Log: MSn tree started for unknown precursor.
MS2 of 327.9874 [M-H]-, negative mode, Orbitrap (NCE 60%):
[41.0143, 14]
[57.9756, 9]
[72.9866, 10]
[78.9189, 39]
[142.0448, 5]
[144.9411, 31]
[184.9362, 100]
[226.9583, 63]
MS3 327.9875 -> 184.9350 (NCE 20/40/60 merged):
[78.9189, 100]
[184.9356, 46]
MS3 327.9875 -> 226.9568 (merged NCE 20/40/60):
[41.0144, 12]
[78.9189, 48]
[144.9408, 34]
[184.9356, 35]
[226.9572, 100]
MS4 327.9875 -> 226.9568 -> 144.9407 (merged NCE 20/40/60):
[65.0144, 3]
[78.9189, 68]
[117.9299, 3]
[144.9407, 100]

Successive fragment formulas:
C10H11BrN5OS- -(C5H9N3S)-> C5H2BrN2O-
Formula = C10H12BrN5OS
Smiles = CC(C)c1nnc(NC(=O)Cn2cc(Br)cn2)s1
